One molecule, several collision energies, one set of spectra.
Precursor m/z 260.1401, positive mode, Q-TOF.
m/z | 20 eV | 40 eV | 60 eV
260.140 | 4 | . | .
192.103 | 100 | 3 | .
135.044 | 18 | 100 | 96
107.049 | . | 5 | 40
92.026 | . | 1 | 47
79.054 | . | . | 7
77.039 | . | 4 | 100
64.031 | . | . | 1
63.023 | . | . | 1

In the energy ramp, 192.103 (C11H14NO2+) starts as the base peak and 77.039 (C6H5+) ends as it.
{"adduct": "[M+H]+", "fragments": "192.103 C11H14NO2+, 135.044 C8H7O2+, 107.049 C7H7O+, 77.039 C6H5+", "formula": "C14H17N3O2", "smiles": "COc1ccc(C(=O)NCCCn2ccnc2)cc1"}
